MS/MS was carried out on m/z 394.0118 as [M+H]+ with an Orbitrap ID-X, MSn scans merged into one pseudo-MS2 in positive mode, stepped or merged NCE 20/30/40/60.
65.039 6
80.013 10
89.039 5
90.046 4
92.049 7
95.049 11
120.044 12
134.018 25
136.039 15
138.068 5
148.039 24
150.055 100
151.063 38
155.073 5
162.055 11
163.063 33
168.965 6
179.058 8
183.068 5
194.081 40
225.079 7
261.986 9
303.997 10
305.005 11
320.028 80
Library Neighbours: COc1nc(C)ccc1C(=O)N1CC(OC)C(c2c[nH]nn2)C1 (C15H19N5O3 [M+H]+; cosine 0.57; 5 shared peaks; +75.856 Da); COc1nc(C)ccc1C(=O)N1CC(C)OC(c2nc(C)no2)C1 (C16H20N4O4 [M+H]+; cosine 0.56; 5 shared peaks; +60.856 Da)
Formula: C17H16BrNO3S
Fragments: 320.028 C15H15BrNO2+, 194.081 C10H12NO3+, 163.063 C9H9NO2+, 151.063 C8H9NO2+, 150.055 C8H8NO2+
Class: Benzenoids > Benzene and substituted derivatives > Methoxybenzenes
Smiles: COc1ccc(N2C(=O)CSC2c2cccc(Br)c2)c(OC)c1
